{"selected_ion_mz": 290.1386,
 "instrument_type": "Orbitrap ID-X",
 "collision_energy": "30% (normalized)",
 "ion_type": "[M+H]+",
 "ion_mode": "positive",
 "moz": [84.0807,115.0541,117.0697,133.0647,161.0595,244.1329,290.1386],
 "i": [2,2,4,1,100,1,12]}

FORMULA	C16H19NO4
PRECURSOR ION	C16H20NO4+
FRAGMENTS	161.0595 C10H9O2+; 117.0697 C9H9+
SMILES	O=C(O)C1CCCCN1C(=O)c1cccc2c1COCC2
